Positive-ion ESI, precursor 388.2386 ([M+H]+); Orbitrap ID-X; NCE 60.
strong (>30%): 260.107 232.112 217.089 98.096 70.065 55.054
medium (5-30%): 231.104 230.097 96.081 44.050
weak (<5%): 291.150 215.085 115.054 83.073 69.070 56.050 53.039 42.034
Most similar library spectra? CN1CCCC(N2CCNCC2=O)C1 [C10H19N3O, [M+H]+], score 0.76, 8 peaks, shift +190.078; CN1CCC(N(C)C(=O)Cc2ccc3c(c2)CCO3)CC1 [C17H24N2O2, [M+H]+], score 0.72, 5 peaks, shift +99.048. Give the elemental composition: C25H29N3O. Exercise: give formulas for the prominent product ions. 260.107 C18H14NO+, 232.112 C17H14N+, 231.104 C17H13N+, 217.089 C16H11N+, 98.096 C6H12N+, 96.081 C6H10N+, 70.065 C4H8N+, 55.054 C4H7+. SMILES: Cc1nc2ccccc2c(-c2ccccc2)c1CC(=O)N(C)C1CCN(C)CC1. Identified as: N-methyl-2-(2-methyl-4-phenylquinolin-3-yl)-N-(1-methylpiperidin-4-yl)acetamide.
